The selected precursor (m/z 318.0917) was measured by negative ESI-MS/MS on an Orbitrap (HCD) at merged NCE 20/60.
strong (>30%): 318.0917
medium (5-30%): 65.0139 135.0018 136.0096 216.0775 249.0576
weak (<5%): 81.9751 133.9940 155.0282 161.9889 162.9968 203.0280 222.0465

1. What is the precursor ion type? [M-H]-
2. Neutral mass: 319.0991
3. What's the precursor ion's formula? C15H16N3O3S-
4. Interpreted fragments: 203.0280 C10H7N2OS-, 136.0096 C6H4N2S-, 135.0018 C6H3N2S-
5. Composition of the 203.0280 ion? C10H7N2OS-
6. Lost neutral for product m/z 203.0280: C5H9NO2
7. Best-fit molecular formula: C15H17N3O3S
8. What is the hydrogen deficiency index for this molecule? 9
9. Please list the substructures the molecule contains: amide, nitrile, morpholine, thiophene
10. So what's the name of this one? N-[3-cyano-4-methyl-5-(morpholin-4-ylcarbonyl)thien-2-yl]cyclopropanecarboxamide
11. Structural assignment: Cc1c(C(=O)N2CCOCC2)sc(NC(=O)C2CC2)c1C#N
